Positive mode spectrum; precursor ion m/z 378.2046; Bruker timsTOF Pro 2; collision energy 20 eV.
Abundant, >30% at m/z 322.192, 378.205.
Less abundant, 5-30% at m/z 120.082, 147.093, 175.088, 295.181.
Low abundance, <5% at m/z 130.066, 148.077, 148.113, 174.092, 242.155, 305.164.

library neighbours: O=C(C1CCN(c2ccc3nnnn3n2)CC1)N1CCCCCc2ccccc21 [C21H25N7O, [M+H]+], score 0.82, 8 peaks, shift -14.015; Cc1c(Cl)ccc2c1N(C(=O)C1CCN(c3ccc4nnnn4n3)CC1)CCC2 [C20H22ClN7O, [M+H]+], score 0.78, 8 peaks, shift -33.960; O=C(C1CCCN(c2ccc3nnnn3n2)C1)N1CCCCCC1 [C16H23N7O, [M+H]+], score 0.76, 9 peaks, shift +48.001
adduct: [M+H]+
formula: C20H23N7O
fragments: 148.113 C10H14N+, 147.093 C9H11N2+, 120.082 C8H10N+
smiles: C1(C(=O)N2CCCc3cccc(C)c32)CCN(c2ccc3nnnn3n2)CC1
